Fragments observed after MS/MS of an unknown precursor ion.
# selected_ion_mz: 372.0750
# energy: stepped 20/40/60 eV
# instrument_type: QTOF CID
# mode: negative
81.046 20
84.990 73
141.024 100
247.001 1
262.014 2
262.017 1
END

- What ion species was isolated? [M-H]-
- Report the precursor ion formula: C14H13F3N5O2S-
- Peak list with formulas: 141.024 C4H5N4S-, 84.990 CF3O-
- What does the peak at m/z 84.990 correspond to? CF3O-
- Elemental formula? C14H14F3N5O2S
- Annotation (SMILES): c1ccc(OC(F)(F)F)c(CNC(=O)CSc2nnnn2C2CC2)c1
